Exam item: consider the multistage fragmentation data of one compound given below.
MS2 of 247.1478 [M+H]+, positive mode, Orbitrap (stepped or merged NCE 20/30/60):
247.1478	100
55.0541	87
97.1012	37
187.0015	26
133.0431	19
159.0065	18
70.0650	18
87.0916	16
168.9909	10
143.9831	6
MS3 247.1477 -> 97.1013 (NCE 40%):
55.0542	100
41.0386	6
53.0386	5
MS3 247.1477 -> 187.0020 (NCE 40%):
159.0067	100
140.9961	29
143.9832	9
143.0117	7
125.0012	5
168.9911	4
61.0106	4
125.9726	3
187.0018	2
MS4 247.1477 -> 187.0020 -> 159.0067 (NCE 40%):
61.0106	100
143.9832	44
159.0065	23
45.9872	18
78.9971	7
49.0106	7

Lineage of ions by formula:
C11H23N2O2S+ -(C4H10N2O2S)-> C7H13+
{"formula": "C11H22N2O2S", "smiles": "NC1CCN(S(=O)(=O)CC2CCCCC2)C1"}
